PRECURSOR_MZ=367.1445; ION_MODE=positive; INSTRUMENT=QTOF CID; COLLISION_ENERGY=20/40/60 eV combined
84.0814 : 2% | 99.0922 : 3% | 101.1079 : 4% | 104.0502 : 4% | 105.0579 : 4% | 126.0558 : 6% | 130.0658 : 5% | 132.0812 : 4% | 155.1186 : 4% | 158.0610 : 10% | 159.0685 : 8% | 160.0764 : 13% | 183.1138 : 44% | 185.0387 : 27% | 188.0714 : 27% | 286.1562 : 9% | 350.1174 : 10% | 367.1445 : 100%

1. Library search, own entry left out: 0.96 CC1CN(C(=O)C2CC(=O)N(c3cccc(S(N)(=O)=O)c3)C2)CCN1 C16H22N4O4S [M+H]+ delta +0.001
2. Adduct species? [M+H]+
3. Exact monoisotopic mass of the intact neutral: 366.1362
4. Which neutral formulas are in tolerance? C15H20FN6O2P (+0.8 ppm), C14H16F2N8O2 (+2.2 ppm), C16H22N4O4S (+2.9 ppm), C18H20F2N2O4 (-5.2 ppm), C15H27ClF4OS (-9.6 ppm); 96 CHNOPSFCl formulas within 10 ppm
5. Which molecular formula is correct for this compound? C16H22N4O4S
6. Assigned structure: CC1CNCCN1C(=O)C1CC(=O)N(c2cccc(S(N)(=O)=O)c2)C1
